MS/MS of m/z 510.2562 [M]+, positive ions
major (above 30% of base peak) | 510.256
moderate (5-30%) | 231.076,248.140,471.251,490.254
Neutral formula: C27H32F2N6O2
Fragmentation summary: 471.251 C27H31N6O2+, 248.140 C13H18N3O2+
Connectivity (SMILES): CC(=O)N1CCc2c(c(N3CCCc4cc(-c5cnn(C)c5)c(C(F)F)cc43)nn2C2CCOCC2)C1
Instrument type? Orbitrap ID-X
Collision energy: NCE 20
